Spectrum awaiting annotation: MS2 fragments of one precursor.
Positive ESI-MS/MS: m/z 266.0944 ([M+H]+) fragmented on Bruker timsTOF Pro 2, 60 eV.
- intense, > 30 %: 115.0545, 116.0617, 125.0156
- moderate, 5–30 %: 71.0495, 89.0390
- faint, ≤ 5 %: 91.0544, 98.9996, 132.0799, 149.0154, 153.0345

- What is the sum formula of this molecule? C14H16ClNO2
- What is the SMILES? O=C(NC1CC1c1cccc(Cl)c1)C1CCCO1
- Proper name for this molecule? N-[(1R,2S)-2-(3-chlorophenyl)cyclopropyl]oxolane-2-carboxamide
